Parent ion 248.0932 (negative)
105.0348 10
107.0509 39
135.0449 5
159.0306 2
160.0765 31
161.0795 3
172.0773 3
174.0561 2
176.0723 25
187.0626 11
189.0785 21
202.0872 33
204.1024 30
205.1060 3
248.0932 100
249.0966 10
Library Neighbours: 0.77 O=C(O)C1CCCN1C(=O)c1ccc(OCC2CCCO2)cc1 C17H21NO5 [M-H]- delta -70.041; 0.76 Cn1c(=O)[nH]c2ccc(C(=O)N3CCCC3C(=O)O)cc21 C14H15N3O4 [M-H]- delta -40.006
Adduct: [M-H]-
Formula: C13H15NO4
Fragments: 204.1024 C12H14NO2-, 202.0872 C12H12NO2-, 189.0785 C11H11NO2-, 187.0626 C11H9NO2-, 176.0723 C10H10NO2-, 160.0765 C10H10NO-, 107.0509 C7H7O-, 105.0348 C7H5O-
Groups: carboxylic acid; amide; methoxy; benzene ring; pyrrolidine
Smiles: COc1ccc(C(=O)N2CCCC2C(=O)O)cc1
Instrument: Bruker timsTOF Pro 2
Collision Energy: 20 eV
Ccs: 162.1
